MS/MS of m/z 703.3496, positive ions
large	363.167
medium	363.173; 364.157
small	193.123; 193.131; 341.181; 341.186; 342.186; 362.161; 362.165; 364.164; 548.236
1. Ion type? [2M+Na]+
2. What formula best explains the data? C20H24N2O3
3. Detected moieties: amide, phenol, benzene ring, piperidine
4. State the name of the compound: 1-(3-hydroxynaphthalene-2-carbonyl)-N-(propan-2-yl)piperidine-4-carboxamide
5. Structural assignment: CC(C)NC(=O)C1CCN(C(=O)c2cc3ccccc3cc2O)CC1
6. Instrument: Bruker timsTOF Pro 2
7. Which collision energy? 40 eV
8. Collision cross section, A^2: 269.1
